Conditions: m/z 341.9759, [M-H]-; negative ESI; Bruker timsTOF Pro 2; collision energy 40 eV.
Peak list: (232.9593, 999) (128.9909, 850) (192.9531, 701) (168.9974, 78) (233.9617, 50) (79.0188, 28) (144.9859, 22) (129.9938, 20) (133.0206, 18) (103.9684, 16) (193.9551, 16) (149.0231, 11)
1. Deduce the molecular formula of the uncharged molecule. C12H7ClFN3O4S
2. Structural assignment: O=S(=O)(Nc1nnc(-c2ccco2)o1)c1ccc(F)c(Cl)c1
